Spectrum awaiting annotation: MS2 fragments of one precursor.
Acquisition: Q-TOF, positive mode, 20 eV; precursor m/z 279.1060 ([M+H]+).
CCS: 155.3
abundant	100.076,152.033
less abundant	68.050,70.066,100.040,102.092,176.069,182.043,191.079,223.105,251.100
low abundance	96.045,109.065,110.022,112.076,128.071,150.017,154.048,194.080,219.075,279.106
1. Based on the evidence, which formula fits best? C10H13F3N4O2
2. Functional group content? amide; methoxy; pyrrolidine; trifluoromethyl
3. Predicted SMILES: COC1CCN(C(=O)c2cn(CC(F)(F)F)nn2)C1
